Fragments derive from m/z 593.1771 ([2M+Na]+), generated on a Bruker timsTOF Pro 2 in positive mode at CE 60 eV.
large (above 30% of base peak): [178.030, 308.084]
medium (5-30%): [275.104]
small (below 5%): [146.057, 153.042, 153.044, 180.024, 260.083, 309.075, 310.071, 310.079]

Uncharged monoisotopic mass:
285.0936
Elemental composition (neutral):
C15H15N3OS
Functional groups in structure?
lactam; thioether; benzene ring
Enter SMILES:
O=C1C(Sc2nncc3ccccc23)CCN1C1CC1
Give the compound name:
1-cyclopropyl-3-(phthalazin-1-ylsulfanyl)pyrrolidin-2-one
